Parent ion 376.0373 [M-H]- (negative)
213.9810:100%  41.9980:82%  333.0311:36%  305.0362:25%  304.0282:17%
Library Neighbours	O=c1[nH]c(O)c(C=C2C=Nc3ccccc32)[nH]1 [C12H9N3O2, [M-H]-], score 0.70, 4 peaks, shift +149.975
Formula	C17H10F3N3O2S
Rdbe	13
Smiles	O=c1[nH]c(=O)c2sc3nc(Cc4ccccc4)cc(C(F)(F)F)c3c2[nH]1
Instrument	Orbitrap ID-X
Collision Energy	45% (normalized)
